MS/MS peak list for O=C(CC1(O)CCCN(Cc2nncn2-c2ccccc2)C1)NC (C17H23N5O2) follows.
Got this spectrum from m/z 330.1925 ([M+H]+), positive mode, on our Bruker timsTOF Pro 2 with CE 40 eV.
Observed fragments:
82.065   5
96.081   21
108.081   6
110.097   3
112.076   33
124.076   19
126.092   6
136.076   37
138.092   9
139.089   3
142.087   15
146.072   2
154.087   4
155.119   20
167.119   58
185.129   100
Ion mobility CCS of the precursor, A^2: 178.5
